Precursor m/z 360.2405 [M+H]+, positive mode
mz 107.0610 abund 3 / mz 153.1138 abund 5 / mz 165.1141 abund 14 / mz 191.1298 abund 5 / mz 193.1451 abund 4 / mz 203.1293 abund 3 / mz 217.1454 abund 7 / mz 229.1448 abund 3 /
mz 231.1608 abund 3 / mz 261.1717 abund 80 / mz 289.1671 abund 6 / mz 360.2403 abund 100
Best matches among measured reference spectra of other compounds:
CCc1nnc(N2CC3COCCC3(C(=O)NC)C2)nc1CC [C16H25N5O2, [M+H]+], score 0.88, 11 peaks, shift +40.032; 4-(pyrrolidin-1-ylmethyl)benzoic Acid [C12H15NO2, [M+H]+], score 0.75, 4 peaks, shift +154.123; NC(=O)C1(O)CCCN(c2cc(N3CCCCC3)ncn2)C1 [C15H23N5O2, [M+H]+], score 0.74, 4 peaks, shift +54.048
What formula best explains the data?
C19H29N5O2
Proposed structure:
CCc1nnc(N2CC3COCCC3(C(=O)N3CCCC3)C2)nc1CC
Instrument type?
Bruker timsTOF Pro 2
CE:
stepped 20/40/60 eV
Collision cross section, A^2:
190.6
